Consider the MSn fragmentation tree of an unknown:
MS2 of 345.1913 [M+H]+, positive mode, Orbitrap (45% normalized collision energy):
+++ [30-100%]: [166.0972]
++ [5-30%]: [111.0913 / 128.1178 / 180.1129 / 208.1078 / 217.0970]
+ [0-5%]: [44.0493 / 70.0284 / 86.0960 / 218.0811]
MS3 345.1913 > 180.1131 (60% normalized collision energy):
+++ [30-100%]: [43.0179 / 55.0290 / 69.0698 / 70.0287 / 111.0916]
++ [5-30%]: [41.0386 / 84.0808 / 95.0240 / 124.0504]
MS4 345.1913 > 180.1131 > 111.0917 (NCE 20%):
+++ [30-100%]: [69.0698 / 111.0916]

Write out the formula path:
C18H25N4O3+ -(C9H11NO2)-> C9H14N3O+ -(C3H3NO)-> C6H11N2+
- Which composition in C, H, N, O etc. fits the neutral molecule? C18H24N4O3
- Structure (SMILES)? CCOc1ccc(NC(=O)C2CC(=O)NC(N3CCCCC3)=N2)cc1
